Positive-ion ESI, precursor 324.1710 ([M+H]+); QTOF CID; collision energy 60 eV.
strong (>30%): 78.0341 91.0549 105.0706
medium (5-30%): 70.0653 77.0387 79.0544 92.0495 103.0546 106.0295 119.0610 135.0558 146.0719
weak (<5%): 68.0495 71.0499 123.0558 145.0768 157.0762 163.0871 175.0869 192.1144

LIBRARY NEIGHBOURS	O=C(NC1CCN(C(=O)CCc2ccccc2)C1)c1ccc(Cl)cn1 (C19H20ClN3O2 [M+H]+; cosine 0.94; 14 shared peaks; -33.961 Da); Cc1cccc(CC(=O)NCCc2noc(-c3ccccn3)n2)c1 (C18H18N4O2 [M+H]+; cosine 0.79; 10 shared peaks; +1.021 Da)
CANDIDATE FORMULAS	C19H21N3O2 (+1.1 ppm), C16H22FN3O3 (-2.5 ppm), C16H25N3O2S (-9.4 ppm); 29 CHNOPSFCl formulas within 10 ppm
FORMULA	C19H21N3O2
FRAGMENTS	106.0295 C6H4NO+, 105.0706 C8H9+, 91.0549 C7H7+, 78.0341 C5H4N+, 70.0653 C4H8N+
NAME	N-[1-(3-phenylpropanoyl)pyrrolidin-3-yl]pyridine-2-carboxamide
SMILES	O=C(NC1CCN(C(=O)CCc2ccccc2)C1)c1ccccn1
